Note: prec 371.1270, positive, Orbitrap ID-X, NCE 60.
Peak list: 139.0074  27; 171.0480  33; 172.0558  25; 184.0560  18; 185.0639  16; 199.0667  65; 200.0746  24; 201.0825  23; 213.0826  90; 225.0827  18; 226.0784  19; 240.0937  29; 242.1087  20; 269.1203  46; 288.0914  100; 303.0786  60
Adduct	[M+H]+
Formula	C17H15FN6O3
Class	Organoheterocyclic compounds > Pyridines and derivatives > Phenylpyridines
Name	Tedizolid
Smiles	Cn1nnc(-c2ccc(-c3ccc(N4CC(CO)OC4=O)cc3F)cn2)n1
